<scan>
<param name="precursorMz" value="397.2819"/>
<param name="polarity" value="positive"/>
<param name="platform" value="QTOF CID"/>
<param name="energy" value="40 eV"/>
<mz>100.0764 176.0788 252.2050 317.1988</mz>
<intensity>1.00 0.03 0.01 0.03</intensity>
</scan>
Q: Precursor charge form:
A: [M+H]+
Q: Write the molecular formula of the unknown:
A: C20H36N4O4
Q: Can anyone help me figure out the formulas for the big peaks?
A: 100.0764 C5H10NO+
Q: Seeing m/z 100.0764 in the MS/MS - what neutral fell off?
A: C15H27N3O3
Q: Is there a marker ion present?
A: 100.0764 = methylene-morpholinium
Q: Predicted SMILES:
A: CN1CCOCC1C(=O)NCC(NC(=O)C1COCCN1C)C1CCCCC1
Q: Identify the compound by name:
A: N-{1-cyclohexyl-2-[(4-methylmorpholin-3-yl)formamido]ethyl}-4-methylmorpholine-3-carboxamide
